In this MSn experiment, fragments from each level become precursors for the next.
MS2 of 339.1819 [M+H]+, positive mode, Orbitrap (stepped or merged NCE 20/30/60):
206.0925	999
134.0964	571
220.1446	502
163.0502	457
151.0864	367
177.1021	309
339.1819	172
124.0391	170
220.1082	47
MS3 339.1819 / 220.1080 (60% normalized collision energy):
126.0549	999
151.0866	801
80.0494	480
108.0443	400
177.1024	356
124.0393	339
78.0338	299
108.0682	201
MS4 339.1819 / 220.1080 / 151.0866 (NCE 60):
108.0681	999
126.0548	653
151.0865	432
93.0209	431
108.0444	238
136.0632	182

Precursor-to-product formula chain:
C19H23N4O2+, minus C8H9N gives C11H14N3O2+
1. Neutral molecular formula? C19H22N4O2
2. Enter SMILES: CNC(=O)c1ccc(C(=O)N2CCN(C)CC2c2ccccc2)cn1
